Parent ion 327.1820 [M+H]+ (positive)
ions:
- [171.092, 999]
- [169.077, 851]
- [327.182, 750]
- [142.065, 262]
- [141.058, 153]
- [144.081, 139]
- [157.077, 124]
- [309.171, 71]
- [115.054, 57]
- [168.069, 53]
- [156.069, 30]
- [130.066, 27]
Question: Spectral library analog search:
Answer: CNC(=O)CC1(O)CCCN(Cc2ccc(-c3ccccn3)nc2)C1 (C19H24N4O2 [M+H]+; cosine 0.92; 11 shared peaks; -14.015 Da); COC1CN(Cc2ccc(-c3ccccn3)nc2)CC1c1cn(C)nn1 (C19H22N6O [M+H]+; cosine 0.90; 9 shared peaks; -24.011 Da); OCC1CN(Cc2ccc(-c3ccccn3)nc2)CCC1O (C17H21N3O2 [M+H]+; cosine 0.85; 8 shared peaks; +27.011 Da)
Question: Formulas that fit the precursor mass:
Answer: C18H22N4O2 (+1.4 ppm), C11H27FN6S2 (+7.5 ppm), C13H20F2N8 (-9.7 ppm); 34 CHNOPSFCl formulas within 10 ppm
Question: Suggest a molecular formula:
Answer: C18H22N4O2
Question: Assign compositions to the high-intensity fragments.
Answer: 171.092 C11H11N2+, 169.077 C11H9N2+, 144.081 C10H10N+, 142.065 C10H8N+, 141.058 C10H7N+
Question: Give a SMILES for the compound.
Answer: NC(=O)CC1(O)CCCN(Cc2ccc(-c3ccccn3)nc2)C1
Question: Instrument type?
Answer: Bruker timsTOF Pro 2
Question: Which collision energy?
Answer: stepped 20/40/60 eV
Question: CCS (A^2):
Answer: 174.4
